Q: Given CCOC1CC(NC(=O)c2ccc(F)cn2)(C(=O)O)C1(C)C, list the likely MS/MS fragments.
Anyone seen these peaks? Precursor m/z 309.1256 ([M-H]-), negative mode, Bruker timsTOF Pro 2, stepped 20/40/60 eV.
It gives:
94.066:31 C6H8N-,95.017:26 C5H2FN-,96.025:80 C5H3FN-,150.023:240 C7H3FN2O-,165.047:171 C8H6FN2O-,209.036:24 C9H6FN2O3-,219.093:455 C12H12FN2O-,265.135:999 C14H18FN2O2-,309.125:471 C15H18FN2O4-
CCS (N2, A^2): 177.4
